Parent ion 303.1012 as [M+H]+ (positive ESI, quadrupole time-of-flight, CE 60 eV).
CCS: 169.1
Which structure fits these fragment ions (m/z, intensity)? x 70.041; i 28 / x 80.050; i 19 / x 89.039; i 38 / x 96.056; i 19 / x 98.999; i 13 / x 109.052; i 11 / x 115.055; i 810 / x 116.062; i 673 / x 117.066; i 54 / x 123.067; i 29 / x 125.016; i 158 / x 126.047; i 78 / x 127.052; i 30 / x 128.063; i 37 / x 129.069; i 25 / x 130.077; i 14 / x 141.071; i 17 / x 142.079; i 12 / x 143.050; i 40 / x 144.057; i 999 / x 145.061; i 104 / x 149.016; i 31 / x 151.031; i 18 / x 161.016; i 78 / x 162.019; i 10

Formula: C15H15ClN4O
Smiles: O=C(C1CC1c1ccccc1Cl)N1CCn2ncnc2C1
